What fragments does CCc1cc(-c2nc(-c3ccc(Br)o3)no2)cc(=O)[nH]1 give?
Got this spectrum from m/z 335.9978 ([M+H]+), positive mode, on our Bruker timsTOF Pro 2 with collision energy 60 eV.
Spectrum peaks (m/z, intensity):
mass/charge: 77.0387 78.0327 78.0461 80.0491 94.0653 104.0499 105.0574 108.0451 122.0606 123.0682
rel. int.: 0.15 0.02 0.10 0.07 0.06 0.26 0.48 0.03 0.30 1.00
label: - [C5H4N+] - [C5H6N+] [C6H8N+] [C7H6N+] [C7H7N+] [C6H6NO+] [C7H8NO+] [C7H9NO+]
Ion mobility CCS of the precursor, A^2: 174.6
